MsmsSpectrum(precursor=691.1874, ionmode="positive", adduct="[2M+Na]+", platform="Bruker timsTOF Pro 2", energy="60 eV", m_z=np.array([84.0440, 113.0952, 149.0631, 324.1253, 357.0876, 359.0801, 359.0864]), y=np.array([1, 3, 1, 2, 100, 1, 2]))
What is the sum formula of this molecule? C16H18N2O4S. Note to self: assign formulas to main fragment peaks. 113.0952 C7H13O+. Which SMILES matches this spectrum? Cc1oc(-c2cccs2)nc1C(=O)N1CCOCC12CCOC2.
